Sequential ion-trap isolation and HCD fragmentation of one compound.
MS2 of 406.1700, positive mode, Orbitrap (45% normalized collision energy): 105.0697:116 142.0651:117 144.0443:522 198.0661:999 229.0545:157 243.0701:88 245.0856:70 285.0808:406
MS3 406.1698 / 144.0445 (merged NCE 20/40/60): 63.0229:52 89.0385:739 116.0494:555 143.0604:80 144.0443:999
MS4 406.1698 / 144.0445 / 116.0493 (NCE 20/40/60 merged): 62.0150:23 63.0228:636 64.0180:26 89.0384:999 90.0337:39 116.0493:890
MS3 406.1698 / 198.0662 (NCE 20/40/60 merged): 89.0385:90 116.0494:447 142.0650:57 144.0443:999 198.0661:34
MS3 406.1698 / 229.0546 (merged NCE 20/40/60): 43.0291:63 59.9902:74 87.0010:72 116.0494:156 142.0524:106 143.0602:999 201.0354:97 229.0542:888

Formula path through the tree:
C22H24N5OS+, minus C11H15NO gives C11H9N4S+
Adduct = [M+H]+
Formula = C22H23N5OS
Smiles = [nH]1cc(-c2nnc(SCC(=O)NCCc3ccccc3)n2CC)c2ccccc12
